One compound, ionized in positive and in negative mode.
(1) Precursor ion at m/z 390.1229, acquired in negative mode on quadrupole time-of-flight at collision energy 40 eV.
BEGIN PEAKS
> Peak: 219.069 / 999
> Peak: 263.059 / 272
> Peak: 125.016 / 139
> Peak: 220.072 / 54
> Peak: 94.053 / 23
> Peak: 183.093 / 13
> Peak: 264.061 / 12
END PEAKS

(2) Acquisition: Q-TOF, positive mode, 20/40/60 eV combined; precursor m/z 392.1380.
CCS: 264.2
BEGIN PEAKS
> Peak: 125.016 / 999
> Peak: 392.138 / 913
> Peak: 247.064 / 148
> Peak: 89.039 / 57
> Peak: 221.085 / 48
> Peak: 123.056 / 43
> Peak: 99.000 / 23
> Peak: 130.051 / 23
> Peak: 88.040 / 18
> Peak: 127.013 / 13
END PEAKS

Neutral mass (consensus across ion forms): 391.1302 from 390.1229 as [M-H]-; 391.1307 from 392.1380 as [M+H]+
{"formula": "C19H22ClN3O4", "fragments": "from the [M-H]- precursor, 219.069 C12H12ClN2-, 125.016 C7H6Cl-", "smiles": "Cc1nn(Cc2ccccc2Cl)c(C)c1C(=O)N1CCOC(CC(=O)O)C1"}
